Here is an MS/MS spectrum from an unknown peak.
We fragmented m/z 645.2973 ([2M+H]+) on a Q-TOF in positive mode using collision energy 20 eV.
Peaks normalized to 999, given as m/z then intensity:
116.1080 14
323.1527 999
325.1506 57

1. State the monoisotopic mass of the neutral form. 322.1448
2. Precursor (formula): C34H47Cl2N4O4+
3. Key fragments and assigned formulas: 323.1527 C17H24ClN2O2+
4. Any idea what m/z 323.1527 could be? C17H24ClN2O2+
5. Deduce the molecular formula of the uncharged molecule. C17H23ClN2O2
6. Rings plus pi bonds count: 7
7. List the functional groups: alcohol, urea, benzene ring, aryl chloride
8. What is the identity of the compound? 3-[3-(3-chlorophenyl)cyclobutyl]-1-[(1S,3R)-3-(hydroxymethyl)cyclopentyl]urea
9. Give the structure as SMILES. O=C(NC1CCC(CO)C1)NC1CC(c2cccc(Cl)c2)C1
